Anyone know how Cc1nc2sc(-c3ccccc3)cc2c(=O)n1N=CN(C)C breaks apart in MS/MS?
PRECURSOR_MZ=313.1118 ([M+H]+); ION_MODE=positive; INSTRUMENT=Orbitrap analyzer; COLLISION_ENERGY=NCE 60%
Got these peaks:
> 200.0163	100
> 172.0213	70
> 173.0054	28
> 156.0440	26
> 242.0511	25
> 268.0543	22
> 172.0868	17
> 215.0930	15
> 145.0103	15
> 202.0320	10
> 243.0590	8
> 97.0103	7
> 43.0176	7
> 71.0599	7
> 173.0946	7
> 44.0492	7
